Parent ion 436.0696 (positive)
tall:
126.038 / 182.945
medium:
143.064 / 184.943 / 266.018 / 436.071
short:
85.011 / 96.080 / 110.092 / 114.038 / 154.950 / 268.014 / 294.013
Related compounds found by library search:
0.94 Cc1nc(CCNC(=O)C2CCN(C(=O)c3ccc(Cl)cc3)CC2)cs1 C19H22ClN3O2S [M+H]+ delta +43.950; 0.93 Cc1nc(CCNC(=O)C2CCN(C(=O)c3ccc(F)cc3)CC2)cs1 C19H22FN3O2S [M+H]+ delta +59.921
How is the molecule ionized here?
[M+H]+
Which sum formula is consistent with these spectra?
C19H22BrN3O2S
Which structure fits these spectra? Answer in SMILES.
Cc1nc(CCNC(=O)C2CCN(C(=O)c3ccc(Br)cc3)CC2)cs1
Which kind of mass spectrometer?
Bruker timsTOF Pro 2
Which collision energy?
40 eV
Collision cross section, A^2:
188.2
